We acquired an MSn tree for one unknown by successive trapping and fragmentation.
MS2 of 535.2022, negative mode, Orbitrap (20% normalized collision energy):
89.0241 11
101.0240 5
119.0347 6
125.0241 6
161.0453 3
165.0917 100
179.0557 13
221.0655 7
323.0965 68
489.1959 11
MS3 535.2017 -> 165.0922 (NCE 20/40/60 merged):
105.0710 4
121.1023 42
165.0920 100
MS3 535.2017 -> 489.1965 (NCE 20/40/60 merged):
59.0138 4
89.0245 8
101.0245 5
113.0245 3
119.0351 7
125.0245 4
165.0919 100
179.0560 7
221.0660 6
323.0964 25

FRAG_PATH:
C23H35O14- -(C13H22O12)-> C10H13O2-
C23H35O14- -(CH2O2)-> C22H33O12-
Adduct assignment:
[M+HCOO]-
MolecularFormula:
C22H34O12
Top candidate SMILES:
CC1=C(C(=O)OC2OC(COC3OC(CO)C(O)C(O)C3O)C(O)C(O)C2O)C(C)(C)CC=C1
Identify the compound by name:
jasminoside R
